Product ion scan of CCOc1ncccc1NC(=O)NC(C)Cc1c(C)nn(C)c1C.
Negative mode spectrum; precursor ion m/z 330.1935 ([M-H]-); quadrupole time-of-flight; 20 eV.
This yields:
**S, 30-100%** 109.041 [C5H5N2O-] 137.074
**M, 5-30%** 108.034
Collision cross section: 185.1
